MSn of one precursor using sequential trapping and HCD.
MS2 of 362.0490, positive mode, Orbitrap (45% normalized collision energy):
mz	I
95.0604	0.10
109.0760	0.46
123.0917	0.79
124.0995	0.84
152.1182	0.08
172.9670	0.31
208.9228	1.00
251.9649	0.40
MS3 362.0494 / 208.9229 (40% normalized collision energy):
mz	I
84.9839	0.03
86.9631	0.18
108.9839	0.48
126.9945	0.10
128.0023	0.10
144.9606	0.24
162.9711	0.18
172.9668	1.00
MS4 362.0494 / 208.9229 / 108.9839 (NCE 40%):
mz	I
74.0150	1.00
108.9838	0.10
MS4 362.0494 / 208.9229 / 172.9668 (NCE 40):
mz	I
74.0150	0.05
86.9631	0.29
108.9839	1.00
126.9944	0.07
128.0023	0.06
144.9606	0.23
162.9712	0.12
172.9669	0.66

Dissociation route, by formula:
C14H18Cl2N3O2S+, minus C8H15N3 gives C6H3Cl2O2S+, minus ClHO2S gives C6H2Cl+
ADDUCT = [M+H]+
FORMULA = C14H17Cl2N3O2S
SMILES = CCn1ncc(CN(C)S(=O)(=O)c2cc(Cl)ccc2Cl)c1C
